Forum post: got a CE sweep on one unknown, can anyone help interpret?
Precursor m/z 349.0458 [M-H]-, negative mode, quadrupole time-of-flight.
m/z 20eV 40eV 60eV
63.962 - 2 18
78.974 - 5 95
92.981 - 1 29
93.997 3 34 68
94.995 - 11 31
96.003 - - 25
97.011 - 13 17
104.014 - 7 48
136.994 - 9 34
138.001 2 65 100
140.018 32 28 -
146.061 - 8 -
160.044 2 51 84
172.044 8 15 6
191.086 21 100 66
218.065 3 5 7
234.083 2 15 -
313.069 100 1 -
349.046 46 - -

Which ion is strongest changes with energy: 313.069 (C13H17N2O3S2-) at the low end, 138.001 (C6H4NOS-) at the high end.
Question: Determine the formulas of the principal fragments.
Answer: 313.069 C13H17N2O3S2-; 234.083 C12H14N2OS-; 191.086 C7H15N2O2S-; 172.044 C7H10NO2S-; 160.044 C6H10NO2S-; 140.018 C6H6NOS-; 138.001 C6H4NOS-; 97.011 C5H5S-
Question: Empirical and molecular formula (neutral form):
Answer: C13H19ClN2O3S2
Question: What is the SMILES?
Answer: CS(=O)(=O)NC1CCCC1CNC(=O)Cc1ccc(Cl)s1
